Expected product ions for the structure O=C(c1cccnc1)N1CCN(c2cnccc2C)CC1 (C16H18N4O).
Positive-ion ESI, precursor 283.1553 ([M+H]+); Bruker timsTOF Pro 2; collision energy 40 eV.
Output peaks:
above 30% of base peak: 78.035 [C5H4N+], 106.029 [C6H4NO+]
5-30%: 108.045 [C6H6NO+], 121.077 [C7H9N2+], 135.092 [C8H11N2+], 175.087 [C10H11N2O+], 176.119 [C10H14N3+]
below 5%: 80.050 [C5H6N+], 119.061 [C7H7N2+], 133.076 [C8H9N2+], 147.092 [C9H11N2+], 162.103 [C9H12N3+], 240.114 [C14H14N3O+], 283.156 [C16H19N4O+]
